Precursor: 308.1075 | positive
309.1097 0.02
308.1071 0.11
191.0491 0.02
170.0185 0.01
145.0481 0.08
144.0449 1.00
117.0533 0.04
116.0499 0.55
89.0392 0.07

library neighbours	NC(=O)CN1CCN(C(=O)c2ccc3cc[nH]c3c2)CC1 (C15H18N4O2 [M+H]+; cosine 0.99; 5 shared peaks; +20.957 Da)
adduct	[M+H]+
formula	C14H17N3O3S
rdbe	8
smiles	NS(=O)(=O)CC1CCN(C(=O)c2cccc3cc[nH]c23)C1
instrument	Bruker timsTOF Pro 2
collision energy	stepped 20/40/60 eV
ccs	164.9
